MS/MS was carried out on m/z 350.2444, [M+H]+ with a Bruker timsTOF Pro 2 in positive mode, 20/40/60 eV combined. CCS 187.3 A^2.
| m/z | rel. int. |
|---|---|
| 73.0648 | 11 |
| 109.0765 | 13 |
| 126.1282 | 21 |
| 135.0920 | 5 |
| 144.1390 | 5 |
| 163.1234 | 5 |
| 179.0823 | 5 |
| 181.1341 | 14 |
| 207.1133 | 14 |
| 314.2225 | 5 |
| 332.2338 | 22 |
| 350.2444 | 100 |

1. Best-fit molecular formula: C19H31N3O3
2. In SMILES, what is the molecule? CCn1cc(C2OCCCC2C(=O)N2CC(C)(C)OC(C)(C)C2)cn1
